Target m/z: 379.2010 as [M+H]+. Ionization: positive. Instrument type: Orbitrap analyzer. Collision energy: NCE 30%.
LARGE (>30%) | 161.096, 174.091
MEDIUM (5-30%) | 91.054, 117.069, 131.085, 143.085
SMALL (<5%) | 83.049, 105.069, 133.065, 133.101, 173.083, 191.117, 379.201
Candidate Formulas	C23H26N2O3 (-1.6 ppm), C18H35ClN2S2 (+1.9 ppm), C16H26N8OS (-3.5 ppm), C13H27ClF4N6 (+4.1 ppm); 32 CHNOPSFCl formulas within 5 ppm
Formula	C23H26N2O3
Rdbe	12
Class	Indoles and derivatives / Indoles
Groups	amide, methoxy, benzene ring, indole
Smiles	COc1ccc2[nH]cc(CCNC(=O)C3(c4ccccc4)CCOCC3)c2c1
